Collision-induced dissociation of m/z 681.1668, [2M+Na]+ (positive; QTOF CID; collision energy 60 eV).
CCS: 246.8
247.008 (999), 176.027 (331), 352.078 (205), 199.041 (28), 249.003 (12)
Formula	C18H16FNO2S
